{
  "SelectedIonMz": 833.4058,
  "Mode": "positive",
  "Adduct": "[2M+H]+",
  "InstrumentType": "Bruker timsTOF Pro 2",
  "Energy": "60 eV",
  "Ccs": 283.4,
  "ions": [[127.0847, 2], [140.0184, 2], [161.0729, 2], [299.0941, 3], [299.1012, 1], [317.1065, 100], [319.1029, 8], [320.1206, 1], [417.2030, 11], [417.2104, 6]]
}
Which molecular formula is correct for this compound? C20H28N6O2S. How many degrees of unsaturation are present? 10. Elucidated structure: C1CC(CNC(=O)c2cnc(CC)s2)Cc2c(C(=O)N3CCN(C)CC3)cnn21.
